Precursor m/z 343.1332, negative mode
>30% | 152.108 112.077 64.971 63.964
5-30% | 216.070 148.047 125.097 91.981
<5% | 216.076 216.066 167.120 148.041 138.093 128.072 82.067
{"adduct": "[M-H]-", "candidate_formulas": "C15H24N2O5S (-0.3 ppm), C11H18ClFN10 (+4.7 ppm), C14H29ClO5S (-5.7 ppm); 71 CHNOPSFCl formulas within 10 ppm", "formula": "C15H24N2O5S", "fragments": "152.108 C9H14NO-, 125.097 C8H13O-, 112.077 C6H10NO-, 64.971 HO2S-, 63.964 O2S-", "smiles": "CC1CN(S(=O)(=O)C2CN(C(=O)C3CCCC3)C2)CC1C(=O)O", "instrument": "Bruker timsTOF Pro 2", "collision_energy": "60 eV", "ccs": "183.4"}
